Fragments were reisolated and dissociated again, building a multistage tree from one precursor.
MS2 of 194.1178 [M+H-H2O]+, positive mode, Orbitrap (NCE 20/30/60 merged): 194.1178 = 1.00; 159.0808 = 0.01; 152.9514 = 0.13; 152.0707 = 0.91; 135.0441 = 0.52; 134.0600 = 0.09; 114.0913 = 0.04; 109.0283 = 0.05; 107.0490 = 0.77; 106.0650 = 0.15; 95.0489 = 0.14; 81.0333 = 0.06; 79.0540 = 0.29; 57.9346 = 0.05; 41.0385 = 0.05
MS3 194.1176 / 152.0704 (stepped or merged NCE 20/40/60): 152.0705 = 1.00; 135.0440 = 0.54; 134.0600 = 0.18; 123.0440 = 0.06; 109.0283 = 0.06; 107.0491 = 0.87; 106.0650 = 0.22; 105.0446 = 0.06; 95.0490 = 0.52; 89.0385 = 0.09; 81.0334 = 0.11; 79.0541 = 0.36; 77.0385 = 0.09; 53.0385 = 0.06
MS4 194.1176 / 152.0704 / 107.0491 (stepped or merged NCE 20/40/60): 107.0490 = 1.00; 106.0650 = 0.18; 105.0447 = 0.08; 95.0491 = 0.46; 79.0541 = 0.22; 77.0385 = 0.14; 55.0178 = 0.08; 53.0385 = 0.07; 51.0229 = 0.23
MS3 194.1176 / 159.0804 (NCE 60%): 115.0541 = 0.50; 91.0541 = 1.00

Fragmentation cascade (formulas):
C11H16NO2+, minus C3H6 gives C8H10NO2+, minus CH3NO gives C7H7O+
C11H16NO2+, minus H5NO gives C11H11O+
Formula	C11H17NO3
Smiles	CC(C)NCC(O)c1ccc(O)c(O)c1
Name	Isoproterenol
